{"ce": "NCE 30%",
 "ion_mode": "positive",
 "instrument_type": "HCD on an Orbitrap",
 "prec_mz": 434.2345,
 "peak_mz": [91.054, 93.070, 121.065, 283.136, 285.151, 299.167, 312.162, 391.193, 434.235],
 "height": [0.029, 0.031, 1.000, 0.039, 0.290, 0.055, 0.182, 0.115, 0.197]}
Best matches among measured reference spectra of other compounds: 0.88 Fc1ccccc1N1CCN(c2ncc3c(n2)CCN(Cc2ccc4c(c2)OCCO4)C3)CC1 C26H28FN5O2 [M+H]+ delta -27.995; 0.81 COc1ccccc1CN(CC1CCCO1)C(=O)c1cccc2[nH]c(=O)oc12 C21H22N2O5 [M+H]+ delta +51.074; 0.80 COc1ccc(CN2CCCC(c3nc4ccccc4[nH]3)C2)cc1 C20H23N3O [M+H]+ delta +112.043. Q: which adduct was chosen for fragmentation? [M+H]+. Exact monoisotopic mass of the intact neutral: 433.2278. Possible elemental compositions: C18H38Cl2FN3O3 (-0.5 ppm), C25H28FN5O (-1.3 ppm), C20H37ClN3O3P (+2.6 ppm), C12H35N9O4S2 (+4.3 ppm); 45 CHNOPSFCl formulas within 5 ppm. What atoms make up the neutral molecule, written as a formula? C25H28FN5O. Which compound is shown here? 1-(2-FLUOROPHENYL)-4-{6-[(2-METHOXYPHENYL)METHYL]-5H,6H,7H,8H-PYRIDO[4,3-D]PYRIMIDIN-2-YL}PIPERAZINE. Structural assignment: c1cccc(F)c1N1CCN(c2ncc3c(n2)CCN(Cc2ccccc2OC)C3)CC1.
